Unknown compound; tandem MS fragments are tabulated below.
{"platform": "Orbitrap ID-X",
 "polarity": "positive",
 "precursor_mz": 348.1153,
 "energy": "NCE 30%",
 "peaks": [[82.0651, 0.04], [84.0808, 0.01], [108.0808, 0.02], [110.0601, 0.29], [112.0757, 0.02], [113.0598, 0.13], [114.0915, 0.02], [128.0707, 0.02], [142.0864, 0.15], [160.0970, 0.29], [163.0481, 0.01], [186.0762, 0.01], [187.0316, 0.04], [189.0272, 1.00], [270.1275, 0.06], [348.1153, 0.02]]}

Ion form [M+H]+; neutral M computed as 348.1153 - 1.0073 = 347.1080.
Taking C14H16F3N3O4 from the 43 candidates at 5 ppm (-3.7 ppm error, RDBE 7).
Given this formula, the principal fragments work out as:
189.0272 C7H4F3N2O+, loss of C7H13NO3
160.0970 C7H14NO3+, loss of C7H3F3N2O
142.0864 C7H12NO2+, loss of C7H5F3N2O2
113.0598 C6H9O2+, loss of C8H8F3N3O2
110.0601 C6H8NO+, loss of C8H9F3N2O3
82.0651 C5H8N+, loss of C9H9F3N2O4
Each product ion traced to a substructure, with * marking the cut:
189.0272 *C(=O)Nc1ccc(C(F)(F)F)nc1
160.0970 *N1CCC(COC)(C(=O)O)C1
110.0601 *N1CCC(*)(COC)C1
Assigned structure COCC1(C(=O)O)CCN(C(=O)Nc2ccc(C(F)(F)F)nc2)C1; molecular formula C14H16F3N3O4.
